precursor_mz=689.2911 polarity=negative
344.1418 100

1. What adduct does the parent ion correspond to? [2M-H]-
2. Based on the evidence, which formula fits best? C18H20FN3O3
3. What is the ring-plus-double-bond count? 10
4. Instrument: Bruker timsTOF Pro 2
5. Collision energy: 20 eV
6. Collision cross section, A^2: 250.1
